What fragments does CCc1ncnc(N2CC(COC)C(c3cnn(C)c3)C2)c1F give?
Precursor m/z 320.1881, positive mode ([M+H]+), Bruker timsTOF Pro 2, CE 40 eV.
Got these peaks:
tall (above 30% of base peak):
154.078
medium (5-30%):
95.061,121.076,135.092,139.055,147.092,320.189
short (below 5%):
94.065,142.078,167.118,180.094,248.131
